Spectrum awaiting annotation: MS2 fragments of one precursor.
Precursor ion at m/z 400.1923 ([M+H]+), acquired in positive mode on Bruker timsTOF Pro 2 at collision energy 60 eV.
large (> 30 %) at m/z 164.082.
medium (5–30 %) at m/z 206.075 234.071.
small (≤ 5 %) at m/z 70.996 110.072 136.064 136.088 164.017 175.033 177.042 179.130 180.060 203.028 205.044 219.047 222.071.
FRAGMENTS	234.071 C11H12N3OS+, 206.075 C10H12N3S+, 203.028 C10H7N2OS+
FORMULA	C19H25N7OS
SMILES	Cc1nc(C2CCCN(Cc3csc(-c4c(C)c(C)nn(C)c4=O)n3)C2)n[nH]1
